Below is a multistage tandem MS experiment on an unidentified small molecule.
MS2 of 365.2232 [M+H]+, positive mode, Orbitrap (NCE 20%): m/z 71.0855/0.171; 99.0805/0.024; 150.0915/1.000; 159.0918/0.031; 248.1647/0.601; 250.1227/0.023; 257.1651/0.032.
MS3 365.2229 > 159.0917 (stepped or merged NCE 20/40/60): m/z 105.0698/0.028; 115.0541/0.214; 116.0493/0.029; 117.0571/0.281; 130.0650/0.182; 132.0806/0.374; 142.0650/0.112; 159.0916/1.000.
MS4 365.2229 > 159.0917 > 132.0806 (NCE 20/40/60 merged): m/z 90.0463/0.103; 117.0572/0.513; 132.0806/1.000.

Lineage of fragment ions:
C23H29N2O2+ -(C13H18O2)-> C10H11N2+ -(CHN)-> C9H10N+
1. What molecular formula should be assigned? C23H28N2O2
2. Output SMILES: CCC(CC)C(=O)NCC(c1ccc(OC)cc1)c1c[nH]c2ccccc12
